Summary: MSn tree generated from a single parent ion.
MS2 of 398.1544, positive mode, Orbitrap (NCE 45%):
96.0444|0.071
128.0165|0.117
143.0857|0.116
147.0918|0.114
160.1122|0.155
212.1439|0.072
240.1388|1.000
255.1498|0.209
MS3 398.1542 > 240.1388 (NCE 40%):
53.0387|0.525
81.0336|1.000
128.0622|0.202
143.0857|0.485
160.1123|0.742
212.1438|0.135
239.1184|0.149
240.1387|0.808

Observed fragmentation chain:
C21H24N3O3S+ -(C5H6N2O2S)-> C16H18NO+
Q: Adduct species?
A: [M+H]+
Q: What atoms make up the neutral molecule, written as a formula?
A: C21H23N3O3S
Q: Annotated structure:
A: CC(C)c1oc(C2CCCN2S(=O)(=O)c2ccccn2)nc1-c1ccccc1
